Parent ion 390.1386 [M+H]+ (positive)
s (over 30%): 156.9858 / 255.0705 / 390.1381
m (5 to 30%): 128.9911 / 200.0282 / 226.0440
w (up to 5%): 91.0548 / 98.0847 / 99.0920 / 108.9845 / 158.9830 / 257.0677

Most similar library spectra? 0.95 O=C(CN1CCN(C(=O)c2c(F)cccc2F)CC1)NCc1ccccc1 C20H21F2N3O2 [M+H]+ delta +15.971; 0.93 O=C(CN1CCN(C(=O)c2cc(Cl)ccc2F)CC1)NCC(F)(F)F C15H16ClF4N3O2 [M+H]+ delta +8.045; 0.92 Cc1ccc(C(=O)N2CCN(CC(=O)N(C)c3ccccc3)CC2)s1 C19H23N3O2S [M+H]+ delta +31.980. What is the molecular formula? C20H21ClFN3O2. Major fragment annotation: 255.0705 C12H13ClFN2O+; 226.0440 C11H10ClFNO+; 156.9858 C7H3ClFO+. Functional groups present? amide, tertiary amine, benzene ring, piperazine, aryl fluoride, aryl chloride. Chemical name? N-benzyl-2-[4-(2-chloro-6-fluorobenzoyl)piperazin-1-yl]acetamide. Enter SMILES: O=C(CN1CCN(C(=O)c2c(F)cccc2Cl)CC1)NCc1ccccc1. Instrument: Bruker timsTOF Pro 2. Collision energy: stepped 20/40/60 eV. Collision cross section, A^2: 199.7.
